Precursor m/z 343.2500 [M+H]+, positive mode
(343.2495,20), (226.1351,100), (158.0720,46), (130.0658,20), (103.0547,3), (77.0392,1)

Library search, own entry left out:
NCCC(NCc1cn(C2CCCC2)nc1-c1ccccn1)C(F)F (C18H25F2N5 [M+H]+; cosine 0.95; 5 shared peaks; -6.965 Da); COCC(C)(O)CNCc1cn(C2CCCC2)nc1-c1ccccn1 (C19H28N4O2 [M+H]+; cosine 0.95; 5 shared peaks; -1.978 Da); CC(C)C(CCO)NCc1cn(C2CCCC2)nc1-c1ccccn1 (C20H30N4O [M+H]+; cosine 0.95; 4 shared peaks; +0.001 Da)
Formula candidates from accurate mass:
C20H30N4O (+2.2 ppm), C20H38S2 (+3.6 ppm), C14H32F2N4O3 (-4.5 ppm), C19H34O5 (+6.1 ppm); 13 CHNOPSFCl formulas within 10 ppm
Elemental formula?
C20H30N4O
Total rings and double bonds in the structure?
8
Contained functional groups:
alcohol, secondary amine, pyridine, pyrazole
What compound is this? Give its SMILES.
CC(C)C(C)(O)CNCc1cn(C2CCCC2)nc1-c1ccccn1
Instrument:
Bruker timsTOF Pro 2
Which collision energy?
stepped 20/40/60 eV
CCS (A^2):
188.4
